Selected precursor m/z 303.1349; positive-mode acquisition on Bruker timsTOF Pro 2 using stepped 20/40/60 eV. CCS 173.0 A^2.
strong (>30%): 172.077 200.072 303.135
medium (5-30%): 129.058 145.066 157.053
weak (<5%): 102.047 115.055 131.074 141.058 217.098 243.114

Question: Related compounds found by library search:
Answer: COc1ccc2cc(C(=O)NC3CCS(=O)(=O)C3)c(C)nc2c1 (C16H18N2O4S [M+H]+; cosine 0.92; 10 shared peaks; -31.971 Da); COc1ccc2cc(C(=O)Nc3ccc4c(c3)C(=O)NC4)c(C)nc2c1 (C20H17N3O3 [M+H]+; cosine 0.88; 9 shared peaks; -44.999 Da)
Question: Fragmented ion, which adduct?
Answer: [M+H]+
Question: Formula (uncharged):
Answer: C16H18N2O4
Question: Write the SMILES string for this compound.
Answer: COc1ccc2cc(C(=O)NC(C)CC(=O)O)c(C)nc2c1
Question: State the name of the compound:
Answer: 3-[(7-methoxy-2-methylquinolin-3-yl)formamido]butanoic acid
